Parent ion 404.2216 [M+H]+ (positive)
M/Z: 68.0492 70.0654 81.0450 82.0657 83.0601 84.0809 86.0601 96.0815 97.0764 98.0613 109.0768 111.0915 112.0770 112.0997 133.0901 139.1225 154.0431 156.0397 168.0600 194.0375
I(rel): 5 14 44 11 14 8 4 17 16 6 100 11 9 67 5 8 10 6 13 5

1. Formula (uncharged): C21H30ClN5O
2. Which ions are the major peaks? 112.0997 C6H12N2+, 109.0768 C6H9N2+, 81.0450 C4H5N2+
3. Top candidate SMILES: CCn1ccnc1CN1CCCN(C(C)C(=O)Nc2cccc(Cl)c2C)CC1
4. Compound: N-(3-chloro-2-methylphenyl)-2-{4-[(1-ethyl-1H-imidazol-2-yl)methyl]-1,4-diazepan-1-yl}propanamide
5. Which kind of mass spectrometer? Bruker timsTOF Pro 2
6. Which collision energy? 60 eV
7. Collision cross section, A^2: 197.8
